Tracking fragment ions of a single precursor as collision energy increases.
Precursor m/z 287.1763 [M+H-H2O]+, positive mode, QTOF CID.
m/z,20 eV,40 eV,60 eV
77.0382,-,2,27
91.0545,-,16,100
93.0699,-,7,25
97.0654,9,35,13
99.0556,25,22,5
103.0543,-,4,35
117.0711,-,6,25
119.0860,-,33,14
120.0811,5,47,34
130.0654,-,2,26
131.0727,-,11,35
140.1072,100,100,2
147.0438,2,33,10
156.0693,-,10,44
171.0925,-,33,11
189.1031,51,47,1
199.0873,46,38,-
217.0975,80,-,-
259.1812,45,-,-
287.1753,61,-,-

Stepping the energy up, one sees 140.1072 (C8H14NO+) lose its lead to 91.0545 (C7H7+).
FRAGMENTS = 259.1812 C16H23N2O+; 217.0975 C12H13N2O2+; 199.0873 C12H11N2O+; 189.1031 C11H13N2O+; 171.0925 C11H11N2+; 156.0693 C10H8N2+; 147.0438 C9H7O2+; 140.1072 C8H14NO+
FORMULA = C17H24N2O3
SMILES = COCc1ccc(C2CCCN2C(=O)NC2C=CCCC2)o1
